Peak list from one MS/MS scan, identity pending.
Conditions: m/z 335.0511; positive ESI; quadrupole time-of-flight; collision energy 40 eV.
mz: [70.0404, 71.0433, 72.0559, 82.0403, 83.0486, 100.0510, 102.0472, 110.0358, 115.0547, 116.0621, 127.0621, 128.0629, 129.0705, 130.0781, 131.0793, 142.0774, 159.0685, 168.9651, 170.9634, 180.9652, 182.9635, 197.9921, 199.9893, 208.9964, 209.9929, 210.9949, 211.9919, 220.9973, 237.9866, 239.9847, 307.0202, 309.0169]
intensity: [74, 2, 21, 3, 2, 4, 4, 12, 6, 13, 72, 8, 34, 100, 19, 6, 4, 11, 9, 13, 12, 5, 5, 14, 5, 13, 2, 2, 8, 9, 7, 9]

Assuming [M+H]+, what neutral mass results? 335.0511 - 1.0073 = 334.0438 Da.
The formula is C14H15BrN4O (+2.7 ppm, RDBE 9).
Fragment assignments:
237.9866 C10H9BrNO+, loss of C4H7N3
208.9964 C10H10Br+, loss of C4H6N4O
180.9652 C8H6Br+, loss of C6H10N4O
168.9651 C7H6Br+, loss of C7H10N4O
130.0781 C10H10+, loss of C4H6BrN4O
129.0705 C10H9+, loss of C4H7BrN4O
127.0621 C4H7N4O+, loss of C10H9Br
110.0358 C4H4N3O+, loss of C10H12BrN
70.0404 C2H4N3+, loss of C12H12BrNO
Rough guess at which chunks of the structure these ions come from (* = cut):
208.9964 *C1(c2cccc(Br)c2)CCC1
130.0781 *c1cccc(C2(*)CCC2)c1
129.0705 *c1cccc(C2(*)CCC2)c1
127.0621 *NC(=O)Cn1cncn1
The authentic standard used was N-[1-(3-bromophenyl)cyclobutyl]-2-(1H-1,2,4-triazol-1-yl)acetamide, C14H15BrN4O, SMILES O=C(Cn1cncn1)NC1(c2cccc(Br)c2)CCC1.
